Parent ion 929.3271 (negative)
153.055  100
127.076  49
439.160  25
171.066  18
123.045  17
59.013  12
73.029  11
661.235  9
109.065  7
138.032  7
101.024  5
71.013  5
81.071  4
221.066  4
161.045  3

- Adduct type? [M-H]-
- Which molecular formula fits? C42H58O23
- Main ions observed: 661.235 C29H41O17-, 221.066 C8H13O7-, 171.066 C8H11O4-, 138.032 C7H6O3-, 101.024 C4H5O3-, 73.029 C3H5O2-, 71.013 C3H3O2-, 59.013 C2H3O2-
- What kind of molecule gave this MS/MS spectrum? Organic oxygen compounds / Organooxygen compounds
- What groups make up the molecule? ester; alcohol; glycoside; benzene ring
- Name: Gymnoside III
- Structure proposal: CC(=O)OCC1OC(OC(CC(=O)OCc2ccc(OC3OC(CO)C(O)C(O)C3O)cc2)(CC(C)C)C(=O)OCc2ccc(OC3OC(CO)C(O)C(O)C3O)cc2)C(O)C(O)C1O
- Primary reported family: Orchidaceae
- Instrument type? Orbitrap ID-X, MSn scans merged into one pseudo-MS2
- Collision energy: merged NCE 15/20/40/60
